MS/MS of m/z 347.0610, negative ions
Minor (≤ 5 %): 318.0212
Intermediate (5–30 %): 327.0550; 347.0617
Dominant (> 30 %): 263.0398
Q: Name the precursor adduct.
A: [M-H]-
Q: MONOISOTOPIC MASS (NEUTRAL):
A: 348.0677
Q: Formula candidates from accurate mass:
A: C18H9F5N2 (-0.9 ppm), C17H14ClFN2O3 (+1.7 ppm), C10H10F6N4O3 (+7.4 ppm); 118 CHNOPSFCl formulas within 10 ppm
Q: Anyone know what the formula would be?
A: C17H14ClFN2O3
Q: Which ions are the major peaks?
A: 327.0550 C17H12ClN2O3-
Q: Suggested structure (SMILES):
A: NC(=O)c1ccc(Cl)c(NC(=O)C2(Oc3ccccc3F)CC2)c1
Q: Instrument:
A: Bruker timsTOF Pro 2
Q: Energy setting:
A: 20 eV
Q: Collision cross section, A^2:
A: 180.6
